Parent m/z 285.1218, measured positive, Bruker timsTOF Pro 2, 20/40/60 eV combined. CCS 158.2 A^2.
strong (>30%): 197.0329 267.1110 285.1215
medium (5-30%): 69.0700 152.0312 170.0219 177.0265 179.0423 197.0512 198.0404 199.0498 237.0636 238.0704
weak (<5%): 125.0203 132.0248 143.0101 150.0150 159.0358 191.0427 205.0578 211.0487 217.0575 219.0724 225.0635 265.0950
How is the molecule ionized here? [M+H]+
Which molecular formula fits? C14H15F3N2O
Top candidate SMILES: FC(F)(F)c1ccc(C#N)cc1N1CCC(C(C)O)C1
